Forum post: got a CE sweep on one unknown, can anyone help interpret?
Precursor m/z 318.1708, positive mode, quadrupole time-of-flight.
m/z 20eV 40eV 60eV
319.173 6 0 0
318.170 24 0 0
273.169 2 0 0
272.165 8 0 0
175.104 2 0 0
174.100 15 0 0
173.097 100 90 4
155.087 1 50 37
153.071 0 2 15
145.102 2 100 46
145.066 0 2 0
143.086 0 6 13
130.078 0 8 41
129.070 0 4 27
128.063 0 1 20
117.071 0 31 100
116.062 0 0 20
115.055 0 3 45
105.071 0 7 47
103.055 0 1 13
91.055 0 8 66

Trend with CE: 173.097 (C12H13O+) dominant early, 117.071 (C9H9+) dominant late.
Q: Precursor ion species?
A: [M+H]+
Q: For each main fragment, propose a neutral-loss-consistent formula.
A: 173.097 C12H13O+, 155.087 C12H11+, 153.071 C12H9+, 145.102 C11H13+, 143.086 C11H11+, 130.078 C10H10+, 129.070 C10H9+, 128.063 C10H8+
Q: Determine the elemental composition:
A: C18H23NO4
Q: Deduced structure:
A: CC1(C(=O)O)CN(C(=O)c2cccc3c2CCCCC3)CCO1
